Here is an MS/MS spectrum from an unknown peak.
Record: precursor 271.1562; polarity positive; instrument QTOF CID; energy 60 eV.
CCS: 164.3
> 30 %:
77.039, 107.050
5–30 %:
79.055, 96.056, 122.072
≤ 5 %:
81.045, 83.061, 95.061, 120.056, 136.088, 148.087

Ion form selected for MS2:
[M+H]+
Write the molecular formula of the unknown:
C15H18N4O
Structural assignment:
c1cc(O)ccc1CN1CCN(c2cccnn2)CC1
